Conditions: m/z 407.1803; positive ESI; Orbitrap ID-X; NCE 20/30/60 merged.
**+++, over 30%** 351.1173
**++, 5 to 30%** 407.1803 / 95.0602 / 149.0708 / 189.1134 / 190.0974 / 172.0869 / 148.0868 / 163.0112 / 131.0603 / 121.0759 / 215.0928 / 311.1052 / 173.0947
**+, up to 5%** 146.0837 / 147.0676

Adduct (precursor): [M+H]+. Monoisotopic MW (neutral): 406.1729. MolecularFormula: C19H21F3N6O. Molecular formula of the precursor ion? C19H22F3N6O+. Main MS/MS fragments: 351.1173 C15H14F3N6O+, 149.0708 C8H9N2O+, 95.0602 C5H7N2+. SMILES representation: Cc1cc(C)n(-c2ccc(NC(=O)c3cnn(C(C)(C)C)c3C(F)(F)F)cn2)n1.
